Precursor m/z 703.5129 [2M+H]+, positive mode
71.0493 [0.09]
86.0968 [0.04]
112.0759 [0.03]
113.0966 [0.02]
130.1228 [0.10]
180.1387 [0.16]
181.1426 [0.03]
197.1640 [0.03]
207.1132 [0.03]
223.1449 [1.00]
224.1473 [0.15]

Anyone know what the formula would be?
C19H33N3O3
What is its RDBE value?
5
What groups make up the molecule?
amide, urea, piperidine
Any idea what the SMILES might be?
CC(C)OC1(C)CC1NC(=O)NC1CCC(C(=O)N2CCCCC2)C1
Instrument:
Bruker timsTOF Pro 2
CE:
60 eV
CCS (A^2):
288.2
